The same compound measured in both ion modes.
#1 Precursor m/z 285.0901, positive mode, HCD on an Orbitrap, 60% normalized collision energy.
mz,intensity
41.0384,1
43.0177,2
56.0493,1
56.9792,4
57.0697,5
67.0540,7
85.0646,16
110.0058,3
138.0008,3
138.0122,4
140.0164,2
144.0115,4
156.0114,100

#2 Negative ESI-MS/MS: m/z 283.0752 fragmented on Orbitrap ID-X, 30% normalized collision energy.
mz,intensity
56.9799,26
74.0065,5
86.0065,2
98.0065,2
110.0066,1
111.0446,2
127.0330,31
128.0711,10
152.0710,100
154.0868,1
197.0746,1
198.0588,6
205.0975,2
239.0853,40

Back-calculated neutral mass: 284.0828 from 285.0901 as [M+H]+; 284.0825 from 283.0752 as [M-H]-.
Question: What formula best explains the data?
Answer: C12H16N2O4S
Question: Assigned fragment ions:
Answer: from the [M+H]+ precursor, 156.0114 C6H6NO2S+, 144.0115 C5H6NO2S+, 85.0646 C5H9O+, 67.0540 C5H7+, 57.0697 C4H9+
Question: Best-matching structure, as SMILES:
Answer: O=C(O)c1csc(CCNC(=O)C2CCCCO2)n1
